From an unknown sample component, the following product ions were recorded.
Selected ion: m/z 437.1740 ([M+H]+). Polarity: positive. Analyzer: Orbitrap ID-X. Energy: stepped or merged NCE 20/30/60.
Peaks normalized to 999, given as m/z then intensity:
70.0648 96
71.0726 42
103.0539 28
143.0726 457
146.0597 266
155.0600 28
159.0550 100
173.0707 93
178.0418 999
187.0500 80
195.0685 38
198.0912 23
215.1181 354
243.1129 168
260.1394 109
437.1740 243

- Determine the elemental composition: C24H25ClN4O2
- Predicted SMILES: c1ccc2c(=O)n(CC(C)C)nc(CC(=O)NCCc3c[nH]c4ccc(Cl)cc34)c2c1
